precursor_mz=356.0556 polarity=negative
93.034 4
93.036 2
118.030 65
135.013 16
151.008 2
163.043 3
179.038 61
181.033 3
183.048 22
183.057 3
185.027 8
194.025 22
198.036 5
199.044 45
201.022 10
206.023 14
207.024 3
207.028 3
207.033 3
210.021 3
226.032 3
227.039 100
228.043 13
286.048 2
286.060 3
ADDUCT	[M-H]-
NEUTRAL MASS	357.0624
CANDIDATE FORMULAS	C16H11F4NO4 (+1.3 ppm), C15H20NO3PS2 (+1.8 ppm), C12H16ClF3N3O2P (+2.2 ppm), C16H14F3NO3S (-5.0 ppm), C22H9F2NO2 (+7.7 ppm); 122 CHNOPSFCl formulas within 10 ppm
FORMULA	C16H11F4NO4
FRAGMENTS	227.039 C13H6FNO2-; 194.025 C9H5FNO3-; 135.013 C7H2FNO-; 118.030 C7H4NO-; 93.034 C6H5O-
GROUPS	ester, amide, methoxy, benzene ring, aryl fluoride
SMILES	COC(=O)c1cc(NC(=O)c2ccccc2OC(F)F)c(F)cc1F
INSTRUMENT	Bruker timsTOF Pro 2
COLLISION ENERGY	60 eV
CCS	175.1
